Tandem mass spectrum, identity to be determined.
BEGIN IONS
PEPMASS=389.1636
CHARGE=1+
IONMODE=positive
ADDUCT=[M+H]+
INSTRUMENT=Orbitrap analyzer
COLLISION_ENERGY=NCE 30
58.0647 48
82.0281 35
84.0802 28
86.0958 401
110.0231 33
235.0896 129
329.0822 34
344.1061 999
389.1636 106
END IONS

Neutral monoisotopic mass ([M+H]+): 389.1636 - 1.0073 = 388.1563 Da
Tolerance 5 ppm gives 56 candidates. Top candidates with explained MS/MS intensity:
C17H26FN2O5P 0.0 ppm, 100%
C18H26ClFN2O4 -0.5 ppm, 100%
C16H22F2N4O5 +1.3 ppm, 100%
C19H24N4O3S -1.5 ppm, 100%
Coverage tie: C19H24N4O3S and C16H22F2N4O5. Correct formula C19H24N4O3S, mass error -1.5 ppm, RDBE 10.
Fragment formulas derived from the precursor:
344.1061 C17H18N3O3S+, loss of dimethylamine or ethylamine (C2H7N)
329.0822 C16H15N3O3S+, loss of C3H10N
235.0896 C12H15N2OS+, loss of C7H10N2O2
110.0231 C5H4NO2+, loss of C14H21N3OS
86.0958 C5H12N+, loss of C14H13N3O3S
82.0281 C4H4NO+, loss of C15H21N3O2S
58.0647 C3H8N+, loss of C16H17N3O3S; dimethyliminium
Everything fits COc1ccc(C)c2sc(N(CCCN(C)C)C(=O)c3cc(C)no3)nc12, a C19H24N4O3S molecule.
Heads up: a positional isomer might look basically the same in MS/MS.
